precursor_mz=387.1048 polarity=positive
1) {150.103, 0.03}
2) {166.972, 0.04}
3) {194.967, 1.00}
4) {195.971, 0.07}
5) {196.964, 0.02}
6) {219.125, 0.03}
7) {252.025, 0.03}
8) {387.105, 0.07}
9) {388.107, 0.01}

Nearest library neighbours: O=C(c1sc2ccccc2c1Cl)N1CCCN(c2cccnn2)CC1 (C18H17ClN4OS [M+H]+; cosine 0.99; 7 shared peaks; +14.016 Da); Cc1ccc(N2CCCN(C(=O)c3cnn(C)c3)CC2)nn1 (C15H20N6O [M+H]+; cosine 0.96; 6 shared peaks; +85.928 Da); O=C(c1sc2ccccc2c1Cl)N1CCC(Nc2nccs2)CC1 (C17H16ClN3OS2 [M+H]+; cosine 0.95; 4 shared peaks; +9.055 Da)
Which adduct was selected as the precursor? [M+H]+
Top-ranked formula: C19H19ClN4OS
SMILES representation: Cc1ccc(N2CCCN(C(=O)c3sc4ccccc4c3Cl)CC2)nn1
What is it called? 1-(3-chloro-1-benzothiophene-2-carbonyl)-4-(6-methylpyridazin-3-yl)-1,4-diazepane
Instrument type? Bruker timsTOF Pro 2
Which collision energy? 40 eV
CCS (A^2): 184.0
